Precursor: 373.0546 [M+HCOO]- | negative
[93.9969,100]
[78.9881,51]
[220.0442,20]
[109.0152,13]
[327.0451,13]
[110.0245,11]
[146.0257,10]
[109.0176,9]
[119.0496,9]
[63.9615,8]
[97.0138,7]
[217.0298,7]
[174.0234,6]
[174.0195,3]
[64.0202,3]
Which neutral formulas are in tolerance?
C12H14FN4O2PS (+1.5 ppm), C7H15F3N2O7S (+3.6 ppm), C13H16N2O4S2 (+3.8 ppm), C9H14ClFN4O6 (-6.7 ppm), C10H9F5N4O3 (-9.4 ppm); 97 CHNOPSFCl formulas within 10 ppm
What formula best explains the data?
C13H16N2O4S2
Best-matching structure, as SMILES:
Cc1ccc(CNC(=O)c2ccc(CNS(C)(=O)=O)o2)s1
What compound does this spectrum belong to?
5-(methanesulfonamidomethyl)-N-[(5-methylthiophen-2-yl)methyl]furan-2-carboxamide
Instrument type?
Bruker timsTOF Pro 2
Energy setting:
40 eV
CCS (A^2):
183.9
